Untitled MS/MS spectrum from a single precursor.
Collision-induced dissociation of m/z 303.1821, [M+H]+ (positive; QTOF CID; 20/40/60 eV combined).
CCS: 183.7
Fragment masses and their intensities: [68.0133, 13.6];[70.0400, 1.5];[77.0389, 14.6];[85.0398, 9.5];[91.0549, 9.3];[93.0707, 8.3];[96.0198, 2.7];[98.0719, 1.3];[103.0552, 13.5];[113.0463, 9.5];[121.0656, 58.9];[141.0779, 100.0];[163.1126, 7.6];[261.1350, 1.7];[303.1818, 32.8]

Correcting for [M+H]+, the parent compound comes out at 303.1821 - 1.0073 = 302.1748 Da.
Filtering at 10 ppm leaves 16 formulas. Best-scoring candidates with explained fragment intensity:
C9H22N10S -0.5 ppm, 100%
C16H22N4O2 +1.8 ppm, 100%
C13H23FN4O3 -2.0 ppm, 99%
C14H27N2O3P -3.7 ppm, 95%
C9H19FN10O +6.9 ppm, 100%
Coverage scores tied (C16H22N4O2, C9H22N10S); formula set to C16H22N4O2 (+1.8 ppm, RDBE 8).
MS2 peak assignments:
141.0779 C5H9N4O+, loss of C11H14O
121.0656 C8H9O+, loss of C8H14N4O
113.0463 C3H5N4O+, loss of C13H18O
103.0552 C8H7+, loss of C8H16N4O2
91.0549 C7H7+, loss of C9H16N4O2; benzyl/tropylium
77.0389 C6H5+, loss of C10H18N4O2; phenyl
68.0133 C3H2NO+, loss of C13H21N3O
Pretty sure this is c1cc(C(C)NC(=O)c2cnnn2CC)ccc1OC(C)C - formula checks out as C16H22N4O2.
